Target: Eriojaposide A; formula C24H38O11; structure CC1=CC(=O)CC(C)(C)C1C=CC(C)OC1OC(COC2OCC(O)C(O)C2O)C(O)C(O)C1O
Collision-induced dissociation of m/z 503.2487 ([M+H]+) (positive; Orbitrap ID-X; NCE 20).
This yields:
- 133.101 (38.2) (C10H13+)
- 137.096 (8.8) (C9H13O+)
- 149.133 (3.3) (C11H17+)
- 191.144 (100.0) (C13H19O+)
- 209.154 (79.5) (C13H21O2+)
- 371.207 (2.4) (C19H31O7+)
